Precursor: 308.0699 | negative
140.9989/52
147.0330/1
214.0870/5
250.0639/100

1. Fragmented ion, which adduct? [M-H]-
2. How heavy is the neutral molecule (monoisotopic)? 309.0768
3. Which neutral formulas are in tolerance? C15H16ClNO4 (+1.3 ppm), C17H7N7 (+2.9 ppm), C16H12ClN5 (-3.1 ppm), C8H12F5N3O4 (+7.7 ppm); 57 CHNOPSFCl formulas within 10 ppm
4. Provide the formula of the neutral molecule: C15H16ClNO4
5. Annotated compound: 2-{2-chloro-4-[2-(cyclopent-2-en-1-yl)acetamido]phenoxy}acetic acid
6. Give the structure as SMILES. O=C(O)COc1ccc(NC(=O)CC2C=CCC2)cc1Cl
7. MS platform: Bruker timsTOF Pro 2
8. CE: 40 eV
9. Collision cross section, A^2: 179.2
